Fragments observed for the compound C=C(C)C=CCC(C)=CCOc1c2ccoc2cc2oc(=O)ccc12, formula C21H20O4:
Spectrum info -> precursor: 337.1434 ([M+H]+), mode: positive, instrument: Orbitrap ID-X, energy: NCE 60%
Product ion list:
67.0538; 30 | 79.0539; 14 | 81.0694; 12 | 91.0539; 37 | 93.0695; 21 | 107.0849; 13 | 109.1010; 12 | 121.0644; 16 | 131.0489; 34 | 147.0437; 100 | 159.0438; 27 | 203.0337; 83
